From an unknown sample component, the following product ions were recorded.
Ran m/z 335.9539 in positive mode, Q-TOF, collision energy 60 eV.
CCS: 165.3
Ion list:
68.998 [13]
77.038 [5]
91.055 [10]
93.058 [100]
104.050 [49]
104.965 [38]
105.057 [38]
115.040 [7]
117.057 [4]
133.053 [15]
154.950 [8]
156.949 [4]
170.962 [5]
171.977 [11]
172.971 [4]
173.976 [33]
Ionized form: [M+H]+. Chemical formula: C10H10BrNO5S. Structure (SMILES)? O=C(O)CS(=O)(=O)CC(=O)Nc1ccc(Br)cc1.
